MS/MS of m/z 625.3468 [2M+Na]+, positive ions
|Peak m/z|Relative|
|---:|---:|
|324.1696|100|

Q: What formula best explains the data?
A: C17H23N3O2
Q: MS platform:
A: Bruker timsTOF Pro 2
Q: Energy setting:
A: 40 eV
Q: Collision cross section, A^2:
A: 238.5
